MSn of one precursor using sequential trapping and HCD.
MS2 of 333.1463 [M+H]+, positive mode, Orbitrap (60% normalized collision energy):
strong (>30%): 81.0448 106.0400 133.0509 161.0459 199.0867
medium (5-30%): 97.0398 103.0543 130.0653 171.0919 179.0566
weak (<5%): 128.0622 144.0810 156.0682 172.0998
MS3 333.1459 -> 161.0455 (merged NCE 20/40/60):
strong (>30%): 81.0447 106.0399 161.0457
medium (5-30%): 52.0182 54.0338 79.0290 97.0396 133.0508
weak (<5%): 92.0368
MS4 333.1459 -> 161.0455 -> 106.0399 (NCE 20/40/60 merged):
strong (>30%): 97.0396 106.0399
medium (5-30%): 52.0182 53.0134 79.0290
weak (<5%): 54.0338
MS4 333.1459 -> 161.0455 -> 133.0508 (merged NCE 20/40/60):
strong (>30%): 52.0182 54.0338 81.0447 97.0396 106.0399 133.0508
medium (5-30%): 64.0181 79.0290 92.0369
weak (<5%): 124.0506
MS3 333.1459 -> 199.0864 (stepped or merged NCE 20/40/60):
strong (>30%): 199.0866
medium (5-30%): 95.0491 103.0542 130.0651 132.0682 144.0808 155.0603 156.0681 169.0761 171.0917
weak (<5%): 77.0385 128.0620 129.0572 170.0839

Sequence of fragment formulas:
C18H17N6O+ -(C11H12N2)-> C7H5N4O+ -(C2HNO)-> C5H4N3+
C18H17N6O+ -(C11H12N2)-> C7H5N4O+ -(CO)-> C6H5N4+
C18H17N6O+ -(C6H6N4)-> C12H11N2O+
FORMULA: C18H16N6O
NAME: 4-(3,5-dimethyl-1H-pyrazol-1-yl)-N-{imidazo[1,2-a]pyrimidin-2-yl}benzamide
SMILES: c1(-n2nc(C)cc2C)ccc(C(=O)Nc2cn3cccnc3n2)cc1
